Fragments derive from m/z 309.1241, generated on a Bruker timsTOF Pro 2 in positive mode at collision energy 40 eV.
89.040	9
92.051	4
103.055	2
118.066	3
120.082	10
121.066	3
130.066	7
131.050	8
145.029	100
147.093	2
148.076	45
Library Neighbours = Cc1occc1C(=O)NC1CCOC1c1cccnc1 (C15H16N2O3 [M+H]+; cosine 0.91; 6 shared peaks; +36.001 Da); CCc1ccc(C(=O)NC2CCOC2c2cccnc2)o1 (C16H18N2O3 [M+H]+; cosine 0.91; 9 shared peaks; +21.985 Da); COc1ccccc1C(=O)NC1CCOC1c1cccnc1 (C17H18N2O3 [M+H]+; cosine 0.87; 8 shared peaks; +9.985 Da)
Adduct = [M+H]+
Neutral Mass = 308.1161
Formula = C18H16N2O3
Rdbe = 12
Name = N-[(2R,3S)-2-(pyridin-3-yl)oxolan-3-yl]-1-benzofuran-2-carboxamide
Smiles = O=C(NC1CCOC1c1cccnc1)c1cc2ccccc2o1
